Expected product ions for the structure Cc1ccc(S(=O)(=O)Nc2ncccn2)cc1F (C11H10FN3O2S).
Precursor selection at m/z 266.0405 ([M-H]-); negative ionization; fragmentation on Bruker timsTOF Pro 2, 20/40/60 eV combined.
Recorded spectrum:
# >30%
202.0786	266.0401 [C11H9FN3O2S-]
# 5-30%
92.0247 [C4H2N3-]	94.0401 [C4H4N3-]
# <5%
124.0563
CCS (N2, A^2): 165.3
